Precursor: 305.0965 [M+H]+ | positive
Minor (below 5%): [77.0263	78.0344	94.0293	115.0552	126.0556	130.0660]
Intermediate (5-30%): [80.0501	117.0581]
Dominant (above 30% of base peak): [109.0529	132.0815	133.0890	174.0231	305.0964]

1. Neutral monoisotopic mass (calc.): 304.0882
2. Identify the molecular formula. C15H16N2O3S
3. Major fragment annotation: 174.0231 C6H8NO3S+, 133.0890 C9H11N+, 132.0815 C9H10N+, 117.0581 C8H7N+, 109.0529 C6H7NO+, 94.0293 C5H4NO+, 80.0501 C5H6N+, 77.0263 C5H3N+
4. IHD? 9
5. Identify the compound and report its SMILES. COc1ccc(S(=O)(=O)N2CCCc3ccccc32)cn1
6. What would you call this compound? 1-[(6-methoxypyridin-3-yl)sulfonyl]-1,2,3,4-tetrahydroquinoline
7. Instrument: Bruker timsTOF Pro 2
8. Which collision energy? stepped 20/40/60 eV
9. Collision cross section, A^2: 166.5
